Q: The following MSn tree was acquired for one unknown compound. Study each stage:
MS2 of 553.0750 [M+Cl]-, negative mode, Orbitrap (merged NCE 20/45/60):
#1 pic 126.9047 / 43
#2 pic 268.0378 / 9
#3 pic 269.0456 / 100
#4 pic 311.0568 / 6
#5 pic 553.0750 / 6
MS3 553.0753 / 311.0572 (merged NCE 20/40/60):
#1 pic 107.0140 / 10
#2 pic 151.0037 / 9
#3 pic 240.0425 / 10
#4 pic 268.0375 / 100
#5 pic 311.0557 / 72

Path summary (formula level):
C24H22ClO13-, minus C7H11ClO7 gives C17H11O6-
Question: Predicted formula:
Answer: C24H22O13
Question: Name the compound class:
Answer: Phenylpropanoids and polyketides > Flavonoids
Question: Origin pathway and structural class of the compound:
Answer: Shikimates and Phenylpropanoids > Flavonoids > Flavones
Question: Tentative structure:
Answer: O=C(O)CC(=O)OCC1OC(Oc2cc(O)c3c(=O)cc(-c4ccc(O)cc4)oc3c2)C(O)C(O)C1O
Question: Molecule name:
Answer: 6''-Malonylcosmosiin
